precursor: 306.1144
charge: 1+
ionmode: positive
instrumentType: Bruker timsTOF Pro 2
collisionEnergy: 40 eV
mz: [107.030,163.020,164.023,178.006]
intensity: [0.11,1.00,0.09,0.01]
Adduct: [M+H]+
Candidate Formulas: C13H17F2NO5 (-1.2 ppm), C16H16FNO4 (+2.6 ppm), C14H18F3NOS (+3.3 ppm), C14H13F2N5O (-5.5 ppm), C13H16N5O2P (+9.7 ppm); 42 CHNOPSFCl formulas within 10 ppm
Formula: C16H16FNO4
Rdbe: 9
Smiles: CC(CN(C(=O)c1cc2cc(F)ccc2o1)C1CC1)C(=O)O
